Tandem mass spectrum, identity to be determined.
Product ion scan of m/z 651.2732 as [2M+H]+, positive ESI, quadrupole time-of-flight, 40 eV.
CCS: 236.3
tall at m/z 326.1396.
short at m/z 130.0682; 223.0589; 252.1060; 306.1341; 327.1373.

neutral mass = 325.1326
formula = C16H20FNO5
groups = carboxylic acid; amide; benzene ring; pyrrolidine
smiles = O=C(c1ccc(OCC(=O)O)c(OCC)c1)N1CC(C)C(F)C1
